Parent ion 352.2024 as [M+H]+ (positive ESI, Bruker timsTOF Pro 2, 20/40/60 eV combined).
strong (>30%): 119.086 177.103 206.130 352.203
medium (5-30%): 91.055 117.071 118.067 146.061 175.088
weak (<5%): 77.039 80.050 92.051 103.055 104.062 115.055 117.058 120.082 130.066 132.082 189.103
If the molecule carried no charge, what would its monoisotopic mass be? 351.1947
The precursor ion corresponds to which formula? C21H26N3O2+
Propose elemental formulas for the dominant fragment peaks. 206.130 C11H16N3O+; 177.103 C10H13N2O+; 119.086 C9H11+
What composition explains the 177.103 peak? C10H13N2O+
If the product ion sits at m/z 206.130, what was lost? C10H10O
Which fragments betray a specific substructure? 91.055 = benzyl/tropylium
Deduce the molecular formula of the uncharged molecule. C21H25N3O2
Rings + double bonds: 11
Functional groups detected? amide; lactam; benzene ring; pyridine
Candidate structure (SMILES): CCc1ccccc1CC(=O)NCC1CC(=O)N(C)C1c1cccnc1
Name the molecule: 2-(2-ethylphenyl)-N-{[(2R,3S)-1-methyl-5-oxo-2-(pyridin-3-yl)pyrrolidin-3-yl]methyl}acetamide
